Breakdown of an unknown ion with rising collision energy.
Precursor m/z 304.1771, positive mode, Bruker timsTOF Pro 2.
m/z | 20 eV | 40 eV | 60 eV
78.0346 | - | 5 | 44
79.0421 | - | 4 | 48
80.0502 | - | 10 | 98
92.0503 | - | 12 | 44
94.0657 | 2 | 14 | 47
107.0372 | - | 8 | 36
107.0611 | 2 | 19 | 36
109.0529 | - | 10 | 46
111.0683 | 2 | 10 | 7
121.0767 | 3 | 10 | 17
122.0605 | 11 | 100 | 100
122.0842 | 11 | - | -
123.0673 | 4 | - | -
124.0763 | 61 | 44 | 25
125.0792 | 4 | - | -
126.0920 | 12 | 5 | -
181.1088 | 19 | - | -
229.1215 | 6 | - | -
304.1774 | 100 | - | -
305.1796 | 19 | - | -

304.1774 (C15H22N5O2+) dominates at low energy and 122.0605 (C7H8NO+) at high energy.
ADDUCT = [M+H]+
FRAGMENTS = 181.1088 C8H13N4O+; 124.0763 C7H10NO+; 122.0842 C7H10N2+; 122.0605 C7H8NO+; 121.0767 C7H9N2+; 107.0611 C6H7N2+; 94.0657 C6H8N+; 92.0503 C6H6N+
FORMULA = C15H21N5O2
SMILES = c1ncc(OC)cc1CN1CC(OC)C(c2cn(C)nn2)C1
